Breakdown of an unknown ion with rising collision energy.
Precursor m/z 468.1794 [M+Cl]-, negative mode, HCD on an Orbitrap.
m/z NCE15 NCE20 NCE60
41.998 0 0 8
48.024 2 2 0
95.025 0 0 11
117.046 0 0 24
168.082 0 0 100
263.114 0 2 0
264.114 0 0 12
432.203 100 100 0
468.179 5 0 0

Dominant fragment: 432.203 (C24H26N5O3-) at low energy, 168.082 (C12H10N-) at high energy.
Q: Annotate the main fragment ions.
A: 432.203 C24H26N5O3-; 264.114 C16H14N3O-; 168.082 C12H10N-
Q: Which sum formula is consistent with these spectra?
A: C24H27N5O3
Q: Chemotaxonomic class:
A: Diazines / Pyrimidines and pyrimidine derivatives
Q: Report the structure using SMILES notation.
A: O=C(CCCCCCNC(=O)c1cnc(N(c2ccccc2)c2ccccc2)nc1)NO
